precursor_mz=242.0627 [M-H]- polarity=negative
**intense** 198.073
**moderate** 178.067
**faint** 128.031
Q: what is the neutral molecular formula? C11H11F2NO3
Formula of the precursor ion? C11H10F2NO3-
Major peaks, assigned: 198.073 C10H10F2NO-; 178.067 C10H9FNO-; 128.031 C6H4F2N-
So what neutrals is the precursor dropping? CO2 (carbon dioxide) to 198.073
Detected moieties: carboxylic acid, amide, benzene ring, aryl fluoride
Which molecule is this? 2,4-difluoro-5-(2-methylpropanamido)benzoic acid
Q: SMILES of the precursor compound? CC(C)C(=O)Nc1cc(C(=O)O)c(F)cc1F
Instrument: Orbitrap ID-X
Collision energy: NCE 15
